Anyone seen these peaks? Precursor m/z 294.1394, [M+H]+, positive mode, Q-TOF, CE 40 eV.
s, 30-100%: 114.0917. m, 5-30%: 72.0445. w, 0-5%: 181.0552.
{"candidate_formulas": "C11H24N3O2PS (-1.9 ppm), C13H25ClNO2P (+3.3 ppm), C13H19N5OS (+3.7 ppm), C11H21FN3O3P (+5.7 ppm), C12H23NO5S (+8.3 ppm); 23 CHNOPSFCl formulas within 10 ppm", "formula": "C13H19N5OS", "fragments": "181.0552 C7H9N4S+, 114.0917 C6H12NO+, 72.0445 C3H6NO+", "smiles": "Cc1cc2nnc(SCCCC(=O)N(C)C)n2c(C)n1", "name": "4-({5,7-dimethyl-[1,2,4]triazolo[4,3-c]pyrimidin-3-yl}sulfanyl)-N,N-dimethylbutanamide"}
